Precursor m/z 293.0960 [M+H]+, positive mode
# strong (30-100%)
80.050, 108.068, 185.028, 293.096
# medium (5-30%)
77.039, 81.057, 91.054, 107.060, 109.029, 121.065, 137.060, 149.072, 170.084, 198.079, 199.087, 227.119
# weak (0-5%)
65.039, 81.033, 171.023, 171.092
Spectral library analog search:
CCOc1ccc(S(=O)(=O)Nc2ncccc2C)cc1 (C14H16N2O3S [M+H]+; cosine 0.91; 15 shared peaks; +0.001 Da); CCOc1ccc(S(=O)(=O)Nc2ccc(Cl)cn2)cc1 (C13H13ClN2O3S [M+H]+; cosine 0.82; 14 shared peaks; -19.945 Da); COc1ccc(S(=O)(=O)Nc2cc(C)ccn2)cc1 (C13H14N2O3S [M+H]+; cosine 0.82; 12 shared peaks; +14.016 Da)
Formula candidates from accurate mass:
C14H16N2O3S (+1.9 ppm), C11H17FN2O4S (-2.0 ppm), C11H20N2O3S2 (-9.6 ppm); 46 CHNOPSFCl formulas within 10 ppm
Which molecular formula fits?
C14H16N2O3S
Major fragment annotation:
185.028 C8H9O3S+; 121.065 C8H9O+; 108.068 C6H8N2+; 107.060 C6H7N2+; 91.054 C7H7+; 80.050 C5H6N+; 77.039 C6H5+; 65.039 C5H5+
Please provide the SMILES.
c1(OCC)ccc(S(=O)(=O)Nc2cc(C)ccn2)cc1
Instrument:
Bruker timsTOF Pro 2
Energy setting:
stepped 20/40/60 eV
CCS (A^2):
169.0
